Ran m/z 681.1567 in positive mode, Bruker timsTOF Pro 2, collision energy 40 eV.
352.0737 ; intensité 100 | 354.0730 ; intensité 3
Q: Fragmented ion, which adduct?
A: [2M+Na]+
Q: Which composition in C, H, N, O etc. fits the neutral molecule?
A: C16H15N3O3S
